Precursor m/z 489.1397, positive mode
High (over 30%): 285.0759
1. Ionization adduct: [M+H]+
2. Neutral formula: C24H24O11
3. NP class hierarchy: Shikimates and Phenylpropanoids / Isoflavonoids
4. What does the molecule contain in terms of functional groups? ester; phenol; alcohol; methoxy; glycoside; benzene ring
5. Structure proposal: COc1cc2c(=O)c(-c3ccc(O)cc3)coc2cc1OC1OC(COC(C)=O)C(O)C(O)C1O
6. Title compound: 6''-O-ACETYLGLYCITIN
7. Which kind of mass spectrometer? Orbitrap ID-X
8. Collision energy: NCE 15
